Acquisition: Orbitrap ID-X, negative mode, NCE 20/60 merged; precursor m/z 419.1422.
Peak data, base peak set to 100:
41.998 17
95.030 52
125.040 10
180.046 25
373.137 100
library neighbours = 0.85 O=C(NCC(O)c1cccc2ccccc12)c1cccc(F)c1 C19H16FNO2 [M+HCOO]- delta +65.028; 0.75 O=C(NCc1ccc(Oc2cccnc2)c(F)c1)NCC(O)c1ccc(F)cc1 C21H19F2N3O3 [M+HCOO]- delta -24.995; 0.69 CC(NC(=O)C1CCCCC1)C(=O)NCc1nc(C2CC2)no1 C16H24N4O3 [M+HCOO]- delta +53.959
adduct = [M+HCOO]-
formula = C20H20F2N2O3
fragments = 373.137 C20H19F2N2O3-; 125.040 C7H6FO-; 95.030 C6H4F-; 41.998 CNO-
smiles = c1cc(C(=O)N2CCCC(C(=O)NOCc3ccc(F)cc3)C2)ccc1F
